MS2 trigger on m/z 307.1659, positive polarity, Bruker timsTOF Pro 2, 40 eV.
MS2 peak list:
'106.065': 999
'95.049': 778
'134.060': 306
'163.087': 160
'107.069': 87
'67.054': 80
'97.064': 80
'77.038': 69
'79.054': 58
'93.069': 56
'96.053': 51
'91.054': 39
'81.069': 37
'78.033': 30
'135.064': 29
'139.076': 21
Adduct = [M+H]+
Formula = C16H22N2O4
Groups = carboxylic acid, amide, pyridine
Smiles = c1cnc(C(=O)NCC(C(=O)O)C2CCOCC2)c(CC)c1
